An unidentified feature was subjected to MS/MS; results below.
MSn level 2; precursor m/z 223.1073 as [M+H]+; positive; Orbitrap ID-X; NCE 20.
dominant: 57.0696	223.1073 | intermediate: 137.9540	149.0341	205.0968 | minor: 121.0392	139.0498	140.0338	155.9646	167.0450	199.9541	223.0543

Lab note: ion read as [M+H]+, so M = 223.1073 - 1.0073 = 222.1000 Da.
5 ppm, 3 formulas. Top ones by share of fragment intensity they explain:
C9H16F2N2S -0.9 ppm, 57%
C11H14N2O3 -1.9 ppm, 89%
C6H15ClN6O +2.0 ppm, 54%
m/z 205.0968 is explained by C11H14N2O3 as C11H13N2O2+; no subformula of C9H16F2N2S matches it.
Formula C11H14N2O3 matches the most product ion signal (-1.9 ppm, 6 rings plus double bonds).
Fragments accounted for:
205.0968 C11H13N2O2+, loss of water (H2O)
149.0341 C7H5N2O2+, loss of C4H10O
121.0392 C6H5N2O+, loss of C5H10O2
57.0696 C4H9+, loss of C7H6N2O3; butyl cation
Substructure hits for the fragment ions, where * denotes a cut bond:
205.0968 *C(=O)c1ccc(NC(=O)C(C)(C)C)nc1
149.0341 *C(=O)Nc1ccc(C(*)=O)cn1
57.0696 *C(C)(C)C
Solution: 6-(2,2-Dimethyl-propionylamino)-nicotinic acid (C11H14N2O3), SMILES O=C(Nc1ccc(C(=O)O)cn1)C(C)(C)C.
